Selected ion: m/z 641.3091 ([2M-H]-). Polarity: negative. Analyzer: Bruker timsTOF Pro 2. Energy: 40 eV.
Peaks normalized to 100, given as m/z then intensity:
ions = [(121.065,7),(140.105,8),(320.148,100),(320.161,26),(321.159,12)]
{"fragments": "320.148 C17H22NO5-, 121.065 C8H9O-", "formula": "C17H23NO5", "smiles": "COc1cccc(COC(C)C(=O)N2CCCCC2C(=O)O)c1"}
